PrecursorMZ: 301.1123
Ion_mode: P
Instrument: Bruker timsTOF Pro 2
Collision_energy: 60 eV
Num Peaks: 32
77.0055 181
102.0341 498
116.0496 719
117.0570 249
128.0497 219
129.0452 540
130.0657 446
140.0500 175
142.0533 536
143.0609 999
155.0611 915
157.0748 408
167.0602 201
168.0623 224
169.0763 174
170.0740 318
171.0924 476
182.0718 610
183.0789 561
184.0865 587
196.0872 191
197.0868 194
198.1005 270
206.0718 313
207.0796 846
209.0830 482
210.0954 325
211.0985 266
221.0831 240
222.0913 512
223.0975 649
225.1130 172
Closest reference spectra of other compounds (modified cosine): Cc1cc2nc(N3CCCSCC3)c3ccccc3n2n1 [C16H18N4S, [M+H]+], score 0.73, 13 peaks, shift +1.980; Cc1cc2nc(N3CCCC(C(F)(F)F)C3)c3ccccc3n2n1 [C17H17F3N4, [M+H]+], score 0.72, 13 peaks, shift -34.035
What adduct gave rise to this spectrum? [M+H]+
What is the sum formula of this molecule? C15H16N4OS
What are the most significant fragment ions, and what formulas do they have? 223.0975 C13H11N4+; 221.0831 C13H9N4+; 211.0985 C12H11N4+; 209.0830 C12H9N4+; 206.0718 C13H8N3+; 184.0865 C11H10N3+; 182.0718 C11H8N3+; 167.0602 C11H7N2+
Output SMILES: Cc1cc2nc(N3CCS(=O)CC3)c3ccccc3n2n1
